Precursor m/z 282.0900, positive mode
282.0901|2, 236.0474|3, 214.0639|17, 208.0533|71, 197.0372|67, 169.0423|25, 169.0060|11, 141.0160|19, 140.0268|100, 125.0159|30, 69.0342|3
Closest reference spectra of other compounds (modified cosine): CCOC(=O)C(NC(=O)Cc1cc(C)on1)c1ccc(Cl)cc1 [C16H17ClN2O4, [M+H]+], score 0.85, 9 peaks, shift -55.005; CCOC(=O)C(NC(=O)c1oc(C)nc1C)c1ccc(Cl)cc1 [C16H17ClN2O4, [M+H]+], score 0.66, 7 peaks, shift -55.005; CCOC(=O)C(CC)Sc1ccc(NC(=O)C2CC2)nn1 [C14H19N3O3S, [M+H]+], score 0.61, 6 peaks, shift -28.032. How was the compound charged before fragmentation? [M+H]+. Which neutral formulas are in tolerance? C14H16ClNO3 (+3.0 ppm), C20H11NO (-4.8 ppm), C7H10F3N7O2 (-7.4 ppm), C15H11N3O3 (+9.5 ppm); 34 CHNOPSFCl formulas within 10 ppm. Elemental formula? C14H16ClNO3. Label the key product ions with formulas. 208.0533 C11H11ClNO+, 197.0372 C10H10ClO2+, 140.0268 C7H7ClN+. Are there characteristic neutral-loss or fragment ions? 125.0159 = chlorobenzyl. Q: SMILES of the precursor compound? CCOC(=O)C(NC(=O)C1CC1)c1ccc(Cl)cc1. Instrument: Bruker timsTOF Pro 2. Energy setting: 20 eV. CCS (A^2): 164.6.
